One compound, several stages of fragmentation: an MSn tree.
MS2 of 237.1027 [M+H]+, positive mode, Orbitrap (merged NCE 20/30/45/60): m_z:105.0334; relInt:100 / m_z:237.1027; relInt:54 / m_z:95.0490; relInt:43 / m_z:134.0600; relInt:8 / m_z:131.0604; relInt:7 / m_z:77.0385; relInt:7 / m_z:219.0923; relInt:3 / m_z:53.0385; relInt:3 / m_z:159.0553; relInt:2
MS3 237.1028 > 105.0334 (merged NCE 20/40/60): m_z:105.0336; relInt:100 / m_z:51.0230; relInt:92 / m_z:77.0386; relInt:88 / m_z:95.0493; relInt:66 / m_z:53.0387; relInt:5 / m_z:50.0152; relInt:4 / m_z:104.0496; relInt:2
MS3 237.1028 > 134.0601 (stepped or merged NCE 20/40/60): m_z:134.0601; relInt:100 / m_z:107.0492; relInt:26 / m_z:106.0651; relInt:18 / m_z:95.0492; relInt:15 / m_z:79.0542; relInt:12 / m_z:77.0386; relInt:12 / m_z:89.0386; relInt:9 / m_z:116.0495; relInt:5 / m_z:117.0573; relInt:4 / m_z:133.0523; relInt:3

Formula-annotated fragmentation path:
C15H13N2O+ -(C8H8N2)-> C7H5O+
Based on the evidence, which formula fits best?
C15H12N2O
Proposed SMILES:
O=C(Nc1ccc2[nH]ccc2c1)c1ccccc1
Which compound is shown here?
N-(1H-indol-5-yl)benzamide
